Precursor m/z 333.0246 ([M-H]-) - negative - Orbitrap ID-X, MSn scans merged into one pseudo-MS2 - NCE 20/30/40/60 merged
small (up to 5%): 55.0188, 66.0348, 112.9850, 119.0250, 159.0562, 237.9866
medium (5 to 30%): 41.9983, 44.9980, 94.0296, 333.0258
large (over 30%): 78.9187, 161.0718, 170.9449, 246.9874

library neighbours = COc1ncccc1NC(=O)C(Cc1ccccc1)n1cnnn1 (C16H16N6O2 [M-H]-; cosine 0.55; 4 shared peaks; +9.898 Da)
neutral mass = 334.0317
formula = C15H15BrN2O2
rdbe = 9
smiles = CC(C)(Oc1ccc(Br)cc1)C(=O)Nc1cccnc1
name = 2-(4-bromophenoxy)-2-methyl-N-(3-pyridinyl)propanamide
